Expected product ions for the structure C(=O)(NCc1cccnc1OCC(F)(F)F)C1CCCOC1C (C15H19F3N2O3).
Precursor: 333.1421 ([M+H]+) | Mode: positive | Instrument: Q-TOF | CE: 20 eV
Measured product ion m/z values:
'99.0805' '40'; '127.0756' '25'; '190.0477' '50'; '207.0744' '82'; '233.0538' '6'; '315.1314' '5'; '333.1426' '100'
